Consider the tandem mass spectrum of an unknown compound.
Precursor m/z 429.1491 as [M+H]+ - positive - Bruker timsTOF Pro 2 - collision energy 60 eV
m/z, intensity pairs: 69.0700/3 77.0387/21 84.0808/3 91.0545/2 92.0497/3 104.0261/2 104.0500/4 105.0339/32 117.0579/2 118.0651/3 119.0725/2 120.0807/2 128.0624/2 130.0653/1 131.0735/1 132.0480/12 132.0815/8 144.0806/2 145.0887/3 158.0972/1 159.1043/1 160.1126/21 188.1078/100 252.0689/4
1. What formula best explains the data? C22H24N2O5S
2. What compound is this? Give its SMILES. O=C(OCC(=O)N1CCc2ccccc21)c1ccc(S(=O)(=O)N2CCCCC2)cc1
